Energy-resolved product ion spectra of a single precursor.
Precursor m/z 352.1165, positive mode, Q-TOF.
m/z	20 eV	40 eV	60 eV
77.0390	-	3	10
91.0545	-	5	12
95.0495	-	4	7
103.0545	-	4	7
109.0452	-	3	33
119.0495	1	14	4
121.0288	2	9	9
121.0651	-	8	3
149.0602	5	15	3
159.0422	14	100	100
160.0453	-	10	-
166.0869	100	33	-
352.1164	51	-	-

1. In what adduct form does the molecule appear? [M+H]+
2. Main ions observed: 159.0422 C8H6F3+, 149.0602 C9H9O2+, 119.0495 C8H7O+, 109.0452 C7H6F+, 91.0545 C7H7+
3. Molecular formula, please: C18H16F3NO3
4. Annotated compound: N-[(2,3-dihydro-1,4-benzodioxin-2-yl)methyl]-2-[3-(trifluoromethyl)phenyl]acetamide
5. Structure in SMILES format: O=C(Cc1cccc(C(F)(F)F)c1)NCC1COc2ccccc2O1
